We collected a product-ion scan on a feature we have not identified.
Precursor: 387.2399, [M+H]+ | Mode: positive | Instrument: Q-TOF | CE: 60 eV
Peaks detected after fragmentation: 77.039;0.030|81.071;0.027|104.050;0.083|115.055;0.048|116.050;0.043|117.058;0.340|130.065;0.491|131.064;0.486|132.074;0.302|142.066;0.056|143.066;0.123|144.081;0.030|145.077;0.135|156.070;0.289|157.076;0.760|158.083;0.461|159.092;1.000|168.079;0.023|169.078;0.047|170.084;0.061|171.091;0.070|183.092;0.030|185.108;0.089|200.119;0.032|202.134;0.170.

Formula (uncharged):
C21H30N4O3
SMILES:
COCC(NC(=O)N1CCN(c2cccc3[nH]ccc23)CC1)C1CCOCC1
